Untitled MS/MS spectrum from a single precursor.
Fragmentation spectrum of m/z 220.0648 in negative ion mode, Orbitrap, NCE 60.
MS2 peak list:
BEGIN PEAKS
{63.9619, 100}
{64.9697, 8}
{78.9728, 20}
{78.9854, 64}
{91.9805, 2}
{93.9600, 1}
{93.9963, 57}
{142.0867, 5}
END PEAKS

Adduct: [M-H]-
Neutral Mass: 221.0722
Formula: C8H15NO4S
Groups: carboxylic acid; sulfonamide; piperidine
Smiles: O=S(C)(=O)N1CCC(CC(=O)O)CC1
